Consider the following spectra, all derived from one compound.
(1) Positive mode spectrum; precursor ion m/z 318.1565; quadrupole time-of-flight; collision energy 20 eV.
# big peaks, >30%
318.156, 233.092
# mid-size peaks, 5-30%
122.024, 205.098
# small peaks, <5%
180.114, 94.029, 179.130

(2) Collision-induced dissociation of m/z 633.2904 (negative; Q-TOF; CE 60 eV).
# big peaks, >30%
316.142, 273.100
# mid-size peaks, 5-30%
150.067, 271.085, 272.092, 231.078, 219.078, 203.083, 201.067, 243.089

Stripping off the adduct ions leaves 317.1492 from 318.1565 as [M+H]+, 317.1488 from 633.2904 as [2M-H]-.
{"formula": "C15H19N5O3", "fragments": "from the [M+H]+ precursor, 205.098 C11H13N2O2+; 180.114 C9H14N3O+; 122.024 C6H4NO2+", "smiles": "CN(C)c1noc(C2CCCN(C(=O)c3cncc(O)c3)C2)n1", "name": "5-{3-[3-(dimethylamino)-1,2,4-oxadiazol-5-yl]piperidine-1-carbonyl}pyridin-3-ol"}
